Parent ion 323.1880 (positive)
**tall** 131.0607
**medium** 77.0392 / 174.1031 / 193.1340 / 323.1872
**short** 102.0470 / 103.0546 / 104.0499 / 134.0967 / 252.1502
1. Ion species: [M+H]+
2. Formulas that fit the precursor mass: C17H27N2O2P (-0.9 ppm), C15H30O5S (-2.1 ppm), C19H22N4O (+4.2 ppm), C13H27FN4O2S (-9.8 ppm); 24 CHNOPSFCl formulas within 10 ppm
3. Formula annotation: C19H22N4O
4. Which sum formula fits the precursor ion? C19H23N4O+
5. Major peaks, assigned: 193.1340 C11H17N2O+; 174.1031 C10H12N3+; 131.0607 C8H7N2+; 103.0546 C8H7+; 77.0392 C6H5+
6. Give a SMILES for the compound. CCc1ccccc1NC(=O)CN(C)Cc1ccc2cn[nH]c2c1
7. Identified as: N-(2-ethylphenyl)-2-{[(1H-indazol-6-yl)methyl](methyl)amino}acetamide
8. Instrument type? Bruker timsTOF Pro 2
9. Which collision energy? 20/40/60 eV combined
